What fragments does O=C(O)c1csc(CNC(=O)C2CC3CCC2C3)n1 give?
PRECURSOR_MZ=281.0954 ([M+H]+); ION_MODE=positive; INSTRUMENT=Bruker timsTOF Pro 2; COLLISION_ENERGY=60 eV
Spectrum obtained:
strong (>30%): 95.0863
medium (5-30%): 111.9861 93.0706
weak (<5%): 141.9969 91.0543 77.0394 67.0549
Ion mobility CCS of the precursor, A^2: 163.9
